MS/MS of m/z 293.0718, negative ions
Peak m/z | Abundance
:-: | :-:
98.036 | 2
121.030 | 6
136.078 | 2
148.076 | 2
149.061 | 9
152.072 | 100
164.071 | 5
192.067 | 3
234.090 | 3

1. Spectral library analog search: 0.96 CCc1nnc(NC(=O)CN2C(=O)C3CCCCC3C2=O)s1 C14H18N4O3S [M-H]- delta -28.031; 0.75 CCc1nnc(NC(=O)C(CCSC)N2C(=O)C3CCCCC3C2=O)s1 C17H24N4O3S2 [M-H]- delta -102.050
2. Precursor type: [M-H]-
3. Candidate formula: C12H14N4O3S
4. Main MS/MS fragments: 164.071 C9H10NO2-; 152.072 C8H10NO2-; 149.061 C9H9O2-; 121.030 C7H5O2-
5. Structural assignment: O=C(CN1C(=O)C2CCCCC2C1=O)Nc1nncs1
6. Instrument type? Bruker timsTOF Pro 2
7. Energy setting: 60 eV
8. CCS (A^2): 163.6
